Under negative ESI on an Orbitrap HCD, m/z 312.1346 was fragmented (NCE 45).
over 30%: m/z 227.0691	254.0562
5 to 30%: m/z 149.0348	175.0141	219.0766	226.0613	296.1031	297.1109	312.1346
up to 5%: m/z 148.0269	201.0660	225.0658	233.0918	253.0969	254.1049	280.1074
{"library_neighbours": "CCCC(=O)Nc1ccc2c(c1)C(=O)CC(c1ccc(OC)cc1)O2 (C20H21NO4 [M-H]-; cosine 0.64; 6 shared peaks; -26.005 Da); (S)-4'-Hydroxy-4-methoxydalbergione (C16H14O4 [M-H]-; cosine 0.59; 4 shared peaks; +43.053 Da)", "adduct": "[M-H]-", "neutral_mass": "313.1426", "formula": "C17H19N3O3", "smiles": "COc1cc(NC(=O)c2cccnc2)ccc1NC(=O)C(C)C"}
